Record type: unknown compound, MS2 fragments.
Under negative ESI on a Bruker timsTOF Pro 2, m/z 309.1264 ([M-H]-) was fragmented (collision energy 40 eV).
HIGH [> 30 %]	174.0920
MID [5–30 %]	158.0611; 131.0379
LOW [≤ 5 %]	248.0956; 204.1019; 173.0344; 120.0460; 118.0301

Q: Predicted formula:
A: C15H19FN2O4
Q: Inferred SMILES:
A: CC(C)CC(=O)Nc1ccc(C(=O)NC(C)C(=O)O)cc1F
